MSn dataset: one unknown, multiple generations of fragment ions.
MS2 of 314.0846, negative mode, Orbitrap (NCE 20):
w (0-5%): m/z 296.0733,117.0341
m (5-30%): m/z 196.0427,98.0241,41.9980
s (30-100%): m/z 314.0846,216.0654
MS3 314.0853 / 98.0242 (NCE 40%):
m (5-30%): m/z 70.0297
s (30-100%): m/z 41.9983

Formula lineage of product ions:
C17H16NO3S-, minus C13H12OS gives C4H4NO2-
{"adduct": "[M-H]-", "formula": "C17H17NO3S", "smiles": "CC(O)(CNC(=O)c1cc2ccccc2o1)Cc1ccsc1"}
